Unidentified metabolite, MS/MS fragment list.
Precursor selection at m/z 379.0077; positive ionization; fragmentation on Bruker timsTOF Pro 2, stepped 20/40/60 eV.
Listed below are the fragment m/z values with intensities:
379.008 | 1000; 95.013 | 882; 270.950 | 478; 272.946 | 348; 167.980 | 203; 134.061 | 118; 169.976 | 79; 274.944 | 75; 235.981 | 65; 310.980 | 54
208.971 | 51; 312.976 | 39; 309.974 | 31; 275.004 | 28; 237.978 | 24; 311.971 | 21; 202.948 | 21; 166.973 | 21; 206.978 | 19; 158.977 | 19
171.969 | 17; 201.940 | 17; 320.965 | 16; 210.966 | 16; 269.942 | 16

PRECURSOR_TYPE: [M+H]+. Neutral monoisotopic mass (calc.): 377.9997. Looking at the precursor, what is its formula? C17H13Cl2N2O2S+. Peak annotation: 310.980 C13H9Cl2N2OS+; 270.950 C10H5Cl2N2OS+; 134.061 C8H8NO+; 95.013 C5H3O2+. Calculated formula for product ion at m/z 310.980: C13H9Cl2N2OS+. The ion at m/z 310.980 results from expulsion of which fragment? C4H4O. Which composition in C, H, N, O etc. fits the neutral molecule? C17H12Cl2N2O2S. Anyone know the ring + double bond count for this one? 12. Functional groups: amide, benzene ring, furan, thiazole, aryl chloride. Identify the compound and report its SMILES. C=CCN(C(=O)c1ccco1)c1nc(-c2ccc(Cl)c(Cl)c2)cs1.
